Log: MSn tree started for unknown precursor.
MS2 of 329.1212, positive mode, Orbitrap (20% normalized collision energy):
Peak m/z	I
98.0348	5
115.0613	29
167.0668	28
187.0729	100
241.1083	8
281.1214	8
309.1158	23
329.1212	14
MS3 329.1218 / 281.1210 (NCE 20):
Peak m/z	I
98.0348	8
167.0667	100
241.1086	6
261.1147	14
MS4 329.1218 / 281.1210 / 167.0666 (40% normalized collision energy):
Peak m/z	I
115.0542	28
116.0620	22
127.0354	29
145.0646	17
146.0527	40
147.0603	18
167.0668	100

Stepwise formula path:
C14H16F3N4O2+, minus CHFO gives C13H15F2N4O+, minus C3H6N4O gives C10H9F2+
Question: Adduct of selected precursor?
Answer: [M+H]+
Question: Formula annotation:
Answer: C14H15F3N4O2
Question: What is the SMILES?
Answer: CC(C)(C(=O)NCc1n[nH]c(=O)[nH]1)c1cccc(C(F)(F)F)c1
